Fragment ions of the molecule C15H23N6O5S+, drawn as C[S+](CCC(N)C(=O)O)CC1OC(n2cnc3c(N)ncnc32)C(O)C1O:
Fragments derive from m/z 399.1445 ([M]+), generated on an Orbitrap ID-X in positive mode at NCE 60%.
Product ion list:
(56.0492,36.4) (61.0104,9.8) (69.0332,12.0) (74.0233,9.2) (74.0597,7.8) (75.0260,4.7) (84.0441,3.6) (97.0281,99.5) (102.0546,18.5) (136.0615,100.0) (186.0773,4.1) (204.0877,3.0) (250.0935,3.7)
